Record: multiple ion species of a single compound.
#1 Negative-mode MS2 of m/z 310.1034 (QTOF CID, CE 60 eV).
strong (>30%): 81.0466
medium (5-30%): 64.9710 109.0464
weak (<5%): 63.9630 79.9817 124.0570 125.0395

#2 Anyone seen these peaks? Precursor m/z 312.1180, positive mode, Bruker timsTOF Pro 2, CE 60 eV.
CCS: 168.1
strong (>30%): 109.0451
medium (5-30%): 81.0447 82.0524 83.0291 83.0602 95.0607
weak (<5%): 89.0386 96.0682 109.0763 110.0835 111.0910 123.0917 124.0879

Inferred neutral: 311.1107 from 310.1034 as [M-H]-; 311.1107 from 312.1180 as [M+H]+
- From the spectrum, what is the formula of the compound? C14H18FN3O2S
- Exercise: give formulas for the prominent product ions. from the [M+H]+ precursor, 109.0451 C7H6F+, 95.0607 C5H7N2+, 83.0602 C4H7N2+, 82.0524 C4H6N2+, 81.0447 C4H5N2+
- Give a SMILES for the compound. Cc1ccc(F)cc1S(=O)(=O)NCCCn1ccnc1C
